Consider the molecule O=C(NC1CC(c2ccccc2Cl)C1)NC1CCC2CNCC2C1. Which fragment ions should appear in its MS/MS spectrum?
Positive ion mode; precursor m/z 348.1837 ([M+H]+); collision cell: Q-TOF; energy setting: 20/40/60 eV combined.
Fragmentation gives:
dominant (> 30 %) | 167.119 [C9H15N2O+]
intermediate (5–30 %) | 348.184 [C19H27ClN3O+] 130.078 [C10H10+] 124.113 [C8H14N+] 95.086 [C7H11+]
minor (≤ 5 %) | 165.047 [C10H10Cl+] 141.140 [C8H17N2+] 129.070 [C10H9+]
